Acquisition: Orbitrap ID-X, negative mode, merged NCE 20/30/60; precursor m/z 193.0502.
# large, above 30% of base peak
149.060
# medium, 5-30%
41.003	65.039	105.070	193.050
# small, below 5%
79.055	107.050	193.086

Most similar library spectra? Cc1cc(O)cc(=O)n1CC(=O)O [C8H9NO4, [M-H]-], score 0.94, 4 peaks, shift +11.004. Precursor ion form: [M-H]-. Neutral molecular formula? C10H10O4. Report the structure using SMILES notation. C(C(=O)O)C1COc2cc(O)ccc21.
